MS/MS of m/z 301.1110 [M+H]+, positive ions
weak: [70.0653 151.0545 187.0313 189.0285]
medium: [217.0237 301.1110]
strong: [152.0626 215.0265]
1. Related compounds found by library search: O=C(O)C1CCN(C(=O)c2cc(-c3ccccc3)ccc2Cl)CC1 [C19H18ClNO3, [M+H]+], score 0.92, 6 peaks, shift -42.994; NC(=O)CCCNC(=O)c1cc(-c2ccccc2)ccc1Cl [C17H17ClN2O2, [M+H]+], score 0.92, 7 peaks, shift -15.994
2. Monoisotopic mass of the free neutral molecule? 300.1029
3. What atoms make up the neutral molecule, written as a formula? C17H17ClN2O
4. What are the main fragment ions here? 215.0265 C13H8ClO+; 187.0313 C12H8Cl+; 152.0626 C12H8+
5. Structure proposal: NC1CCN(C(=O)c2cc(-c3ccccc3)ccc2Cl)C1
6. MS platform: Bruker timsTOF Pro 2
7. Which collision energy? stepped 20/40/60 eV
8. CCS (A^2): 171.1
